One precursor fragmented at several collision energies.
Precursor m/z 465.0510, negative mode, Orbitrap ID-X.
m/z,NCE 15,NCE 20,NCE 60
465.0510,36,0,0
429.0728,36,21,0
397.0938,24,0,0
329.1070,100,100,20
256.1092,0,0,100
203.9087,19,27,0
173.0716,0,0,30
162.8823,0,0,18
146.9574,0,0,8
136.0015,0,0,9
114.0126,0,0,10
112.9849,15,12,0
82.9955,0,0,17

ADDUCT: [M+Cl]-
FRAGMENTS: 429.0728 C21H18FN2O3S2-; 173.0716 C10H9N2O-; 82.9955 C4H3S-
FORMULA: C21H19FN2O3S2
SMILES: O=C(Cc1ccc(F)cc1)Nc1ccc2c(c1)N(S(=O)(=O)c1cccs1)CCC2
